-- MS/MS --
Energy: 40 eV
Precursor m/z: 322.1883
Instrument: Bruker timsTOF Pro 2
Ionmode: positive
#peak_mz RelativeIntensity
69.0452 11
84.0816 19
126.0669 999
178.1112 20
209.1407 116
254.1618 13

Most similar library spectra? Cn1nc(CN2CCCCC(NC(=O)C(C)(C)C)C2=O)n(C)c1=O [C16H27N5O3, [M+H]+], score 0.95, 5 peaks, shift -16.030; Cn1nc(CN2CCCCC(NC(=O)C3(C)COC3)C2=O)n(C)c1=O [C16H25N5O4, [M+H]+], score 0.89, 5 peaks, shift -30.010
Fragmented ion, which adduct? [M+H]+
Which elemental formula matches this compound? C15H23N5O3
Proposed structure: Cn1nc(CN2CCCCC(NC(=O)C3CC3)C2=O)n(C)c1=O
